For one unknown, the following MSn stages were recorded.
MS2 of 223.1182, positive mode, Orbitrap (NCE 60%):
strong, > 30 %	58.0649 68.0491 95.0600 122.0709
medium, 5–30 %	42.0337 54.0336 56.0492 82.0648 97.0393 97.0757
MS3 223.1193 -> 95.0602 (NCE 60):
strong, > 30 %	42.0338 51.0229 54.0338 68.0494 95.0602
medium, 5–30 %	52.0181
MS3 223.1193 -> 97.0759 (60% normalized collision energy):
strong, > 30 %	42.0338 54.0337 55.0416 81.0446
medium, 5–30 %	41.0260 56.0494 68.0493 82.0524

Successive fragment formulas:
C10H15N4O2+ -(C5H6N2O2)-> C5H9N2+
- Determine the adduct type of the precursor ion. [M+H]+
- Identify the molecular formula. C10H14N4O2
- Write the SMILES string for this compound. CN1CCN(c2cnc(C(=O)O)cn2)CC1
